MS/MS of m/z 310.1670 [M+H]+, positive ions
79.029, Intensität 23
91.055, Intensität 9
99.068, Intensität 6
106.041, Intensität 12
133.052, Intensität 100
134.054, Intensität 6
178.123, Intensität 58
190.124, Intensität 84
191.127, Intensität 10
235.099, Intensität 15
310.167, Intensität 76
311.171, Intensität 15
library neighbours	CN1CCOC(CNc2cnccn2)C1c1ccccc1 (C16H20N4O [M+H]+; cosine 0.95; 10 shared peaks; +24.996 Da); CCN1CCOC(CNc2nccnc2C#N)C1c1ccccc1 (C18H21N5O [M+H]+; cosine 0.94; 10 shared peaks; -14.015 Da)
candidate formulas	C14H20FN5O2 (-1.2 ppm), C17H19N5O (+2.5 ppm), C13H27NO5S (-4.1 ppm), C12H25FN3O3P (-6.6 ppm), C13H25ClFN3O2 (-7.1 ppm); 21 CHNOPSFCl formulas within 10 ppm
formula	C17H19N5O
precursor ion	C17H20N5O+
fragments	235.099 C14H11N4+, 190.124 C12H16NO+, 178.123 C11H16NO+, 133.052 C6H5N4+, 79.029 C4H3N2+
smiles	CN1CCOC(CNc2nccnc2C#N)C1c1ccccc1
instrument	Bruker timsTOF Pro 2
collision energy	stepped 20/40/60 eV
ccs	172.4
